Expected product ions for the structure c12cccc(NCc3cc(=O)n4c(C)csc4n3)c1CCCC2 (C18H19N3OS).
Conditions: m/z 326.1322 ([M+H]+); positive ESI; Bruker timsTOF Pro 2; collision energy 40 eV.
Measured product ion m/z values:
115.0328:7 118.0655:3[C8H8N+] 119.0735:37[C8H9N+] 129.0702:4[C10H9+] 132.0815:7[C9H10N+] 141.0125:3 144.0806:2[C10H10N+] 146.0969:16[C10H12N+] 147.1049:100[C10H13N+] 151.0331:14[C7H7N2S+] 153.0474:3[C7H9N2S+] 156.0810:4 160.1129:3[C11H14N+] 169.0880:4 170.0607:5 170.0962:4 179.0277:11[C8H7N2OS+] 184.1127:26 194.0968:4 212.1075:38
Collision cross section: 180.6
